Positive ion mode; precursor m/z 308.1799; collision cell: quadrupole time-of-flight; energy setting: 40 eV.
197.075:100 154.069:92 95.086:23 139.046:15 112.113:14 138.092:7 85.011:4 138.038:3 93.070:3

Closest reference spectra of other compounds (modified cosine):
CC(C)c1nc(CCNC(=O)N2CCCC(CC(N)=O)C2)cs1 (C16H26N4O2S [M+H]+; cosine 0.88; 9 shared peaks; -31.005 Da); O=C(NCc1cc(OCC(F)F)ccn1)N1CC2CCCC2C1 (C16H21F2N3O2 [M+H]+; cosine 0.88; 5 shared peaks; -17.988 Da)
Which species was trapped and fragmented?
[M+H]+
Possible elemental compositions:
C16H25N3OS (+2.6 ppm), C13H23F2N3O3 (+6.1 ppm), C18H26ClNO (+7.6 ppm), C17H26NO2P (+8.2 ppm); 19 CHNOPSFCl formulas within 10 ppm
Formula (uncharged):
C16H25N3OS
What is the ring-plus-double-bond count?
6
Top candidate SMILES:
N(CCc1csc(C(C)C)n1)C(=O)N1CC2CCCC2C1
